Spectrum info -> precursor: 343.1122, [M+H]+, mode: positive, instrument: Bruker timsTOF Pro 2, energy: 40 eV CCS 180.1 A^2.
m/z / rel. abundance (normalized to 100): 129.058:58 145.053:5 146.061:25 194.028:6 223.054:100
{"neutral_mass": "342.1038", "candidate_formulas": "C12H24Cl2N4OS (+0.4 ppm), C8H14ClF3N10 (+1.7 ppm), C18H18N2O3S (+3.2 ppm), C23H18OS (-8.5 ppm); 88 CHNOPSFCl formulas within 10 ppm", "formula": "C18H18N2O3S", "fragments": "194.028 C9H8NO2S+, 129.058 C9H7N+", "smiles": "CN(C(CO)c1ccccc1)S(=O)(=O)c1cccc2cnccc12"}
